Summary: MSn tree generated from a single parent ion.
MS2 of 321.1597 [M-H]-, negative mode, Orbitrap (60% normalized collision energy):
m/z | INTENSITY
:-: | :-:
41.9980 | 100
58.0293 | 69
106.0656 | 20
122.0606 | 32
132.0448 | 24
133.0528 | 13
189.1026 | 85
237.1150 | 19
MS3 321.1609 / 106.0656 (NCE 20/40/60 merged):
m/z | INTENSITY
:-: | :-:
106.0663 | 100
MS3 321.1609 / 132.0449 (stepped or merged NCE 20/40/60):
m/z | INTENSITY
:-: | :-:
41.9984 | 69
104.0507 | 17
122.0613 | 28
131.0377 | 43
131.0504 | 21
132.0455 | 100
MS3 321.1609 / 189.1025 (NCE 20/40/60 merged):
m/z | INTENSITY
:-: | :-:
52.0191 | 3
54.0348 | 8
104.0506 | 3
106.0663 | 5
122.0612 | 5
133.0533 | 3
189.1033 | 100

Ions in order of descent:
C20H21N2O2-, minus C13H13NO2 gives C7H8N-
C20H21N2O2-, minus C12H15NO gives C8H6NO-
C20H21N2O2-, minus C9H8O gives C11H13N2O-
Formula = C20H22N2O2
Smiles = O=C(CCc1ccccc1)Nc1ccc(CC(=O)NC2CC2)cc1
